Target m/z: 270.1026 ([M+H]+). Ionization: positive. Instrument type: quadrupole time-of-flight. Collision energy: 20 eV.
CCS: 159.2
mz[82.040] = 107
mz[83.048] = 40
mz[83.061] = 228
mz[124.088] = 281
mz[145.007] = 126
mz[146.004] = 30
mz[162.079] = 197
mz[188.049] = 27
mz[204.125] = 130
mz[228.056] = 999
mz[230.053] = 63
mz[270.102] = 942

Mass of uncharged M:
269.0946
Possible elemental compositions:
C10H15N5O2S (+2.5 ppm), C8H17FN3O4P (+4.7 ppm), C7H13F2N5O4 (+6.6 ppm); 19 CHNOPSFCl formulas within 10 ppm
Formula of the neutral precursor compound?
C10H15N5O2S
Can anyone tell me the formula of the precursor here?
C10H16N5O2S+
Determine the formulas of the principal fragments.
228.056 C7H10N5O2S+; 145.007 C4H5N2O2S+; 124.088 C6H10N3+; 83.061 C4H7N2+; 82.040 C3H4N3+
What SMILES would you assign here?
CC(C)n1ccc(NS(=O)(=O)c2cnn(C)c2)n1
